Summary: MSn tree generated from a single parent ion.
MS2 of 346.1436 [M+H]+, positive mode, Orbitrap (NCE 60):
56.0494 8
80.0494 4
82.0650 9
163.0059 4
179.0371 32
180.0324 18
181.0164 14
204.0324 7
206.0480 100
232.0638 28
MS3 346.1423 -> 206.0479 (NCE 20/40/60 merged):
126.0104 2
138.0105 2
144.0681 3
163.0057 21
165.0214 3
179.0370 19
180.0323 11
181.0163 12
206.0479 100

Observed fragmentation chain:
C17H21ClN5O+ -(C7H12N2O)-> C10H9ClN3+
Write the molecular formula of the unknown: C17H20ClN5O. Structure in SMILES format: O=C(CN1CCN(c2ccc3cc(Cl)cnc3n2)CC1)NC1CC1.
